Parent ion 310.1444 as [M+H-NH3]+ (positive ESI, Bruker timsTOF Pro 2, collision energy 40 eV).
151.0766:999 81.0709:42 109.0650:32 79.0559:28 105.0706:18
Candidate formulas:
C19H22N2O3 (+1.9 ppm), C19H25ClF2 (+7.3 ppm), C12H27N2O6P (+9.2 ppm); 39 CHNOPSFCl formulas within 10 ppm
Neutral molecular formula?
C19H22N2O3
Peak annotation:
151.0766 C9H11O2+, 109.0650 C7H9O+, 81.0709 C6H9+
Annotated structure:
Cc1oc(C(C)C)cc1C(=O)N1Cc2ccccc2CC1C(N)=O
